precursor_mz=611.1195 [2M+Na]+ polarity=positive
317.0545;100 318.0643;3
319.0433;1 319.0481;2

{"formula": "C11H13F3N2O2S", "instrument": "Bruker timsTOF Pro 2", "collision_energy": "40 eV", "ccs": "221.4"}
